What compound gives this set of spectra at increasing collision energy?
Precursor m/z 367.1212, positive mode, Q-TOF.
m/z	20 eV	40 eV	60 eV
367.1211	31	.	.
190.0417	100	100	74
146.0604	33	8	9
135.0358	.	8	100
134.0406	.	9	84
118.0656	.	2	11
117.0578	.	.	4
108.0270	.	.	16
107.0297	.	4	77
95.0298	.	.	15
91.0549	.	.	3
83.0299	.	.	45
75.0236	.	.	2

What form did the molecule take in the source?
[M+H]+
Which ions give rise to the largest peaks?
190.0417 C9H5FN3O+, 146.0604 C9H8NO+, 118.0656 C8H8N+, 95.0298 C6H4F+
Formula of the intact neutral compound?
C19H15FN4O3
Can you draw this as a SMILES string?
COC(=O)c1ccc2c(c1)CCN2C(=O)c1cnn(-c2ccc(F)cc2)n1
